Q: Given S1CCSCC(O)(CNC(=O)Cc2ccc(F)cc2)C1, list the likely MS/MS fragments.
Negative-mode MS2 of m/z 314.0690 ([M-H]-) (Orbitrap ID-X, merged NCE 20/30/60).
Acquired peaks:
30-100%: [58.995 [C2H3S-], 254.065 [C12H13FNO2S-], 314.068 [C14H17FNO2S2-], 208.077, 41.998 [CNO-]]
5-30%: [296.057 [C14H15FNOS2-], 100.022 [C4H6NS-], 236.054 [C12H11FNOS-], 206.061, 220.077 [C12H11FNO2-], 268.026 [C12H11FNOS2-], 178.036 [C6H12NOS2-], 190.066, 70.029 [C3H4NO-], 98.024 [C4H4NO2-], 109.045 [C7H6F-]]
0-5%: [135.024, 131.994 [C4H6NS2-], 202.067 [C12H9FNO-], 102.968 [C3H3S2-]]
